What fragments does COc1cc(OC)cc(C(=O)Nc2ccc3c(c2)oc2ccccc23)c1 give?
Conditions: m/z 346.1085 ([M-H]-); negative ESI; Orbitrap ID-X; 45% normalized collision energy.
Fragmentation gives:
41.9980:10 67.0184:5 95.0133:76 96.9926:5 122.0368:100 123.0083:10 138.0316:13 182.0605:7 208.0394:7 330.0769:10 331.0848:48 346.1084:36
